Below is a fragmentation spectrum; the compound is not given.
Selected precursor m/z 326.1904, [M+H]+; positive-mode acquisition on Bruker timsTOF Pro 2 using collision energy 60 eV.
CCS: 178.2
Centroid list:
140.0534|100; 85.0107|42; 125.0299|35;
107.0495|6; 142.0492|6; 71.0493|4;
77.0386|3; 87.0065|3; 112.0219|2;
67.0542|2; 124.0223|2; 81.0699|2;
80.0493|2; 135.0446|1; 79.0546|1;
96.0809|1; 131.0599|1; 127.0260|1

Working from [M+H]+: M = 326.1904 - 1.0073 = 325.1831 Da.
26 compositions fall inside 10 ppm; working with C16H27N3O2S (+2.2 ppm; RDBE 5).
Major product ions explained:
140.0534 C7H10NS+, loss of C9H18N2O2
125.0299 C6H7NS+, loss of C10H21N2O2
107.0495 C7H7O+, loss of C9H21N3OS
71.0493 C4H7O+, loss of C12H21N3OS
Putative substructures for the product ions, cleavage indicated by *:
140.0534 *C(C)c1csc(CC)n1
71.0493 *C1CCCO1
Final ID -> N(C(=O)NC(C)c1csc(CC)n1)C(C)CCC1CCCO1 | C16H27N3O2S
